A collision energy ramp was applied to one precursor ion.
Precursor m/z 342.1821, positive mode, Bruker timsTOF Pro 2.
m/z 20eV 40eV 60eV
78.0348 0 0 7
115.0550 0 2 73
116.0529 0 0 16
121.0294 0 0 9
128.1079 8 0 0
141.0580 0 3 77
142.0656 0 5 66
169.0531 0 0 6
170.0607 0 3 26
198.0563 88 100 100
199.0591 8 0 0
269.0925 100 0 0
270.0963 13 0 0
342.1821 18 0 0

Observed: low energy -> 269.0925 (C15H13N2O3+) base peak; high energy -> 198.0563 (C12H8NO2+) base peak.
adduct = [M+H]+
fragments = 269.0925 C15H13N2O3+, 198.0563 C12H8NO2+, 170.0607 C11H8NO+, 142.0656 C10H8N+, 141.0580 C10H7N+
formula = C19H23N3O3
name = N-(butan-2-yl)-3-{[4-(pyridin-3-yloxy)phenyl]formamido}propanamide
smiles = CCC(C)NC(=O)CCNC(=O)c1ccc(Oc2cccnc2)cc1
